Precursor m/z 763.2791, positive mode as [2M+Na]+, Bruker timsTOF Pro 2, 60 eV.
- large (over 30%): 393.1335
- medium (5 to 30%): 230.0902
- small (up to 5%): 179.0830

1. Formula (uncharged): C19H19FN4O3
2. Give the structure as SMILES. CC1Cc2c(C(=O)NCc3cc(-c4ccccc4F)on3)n[nH]c2C(C)O1
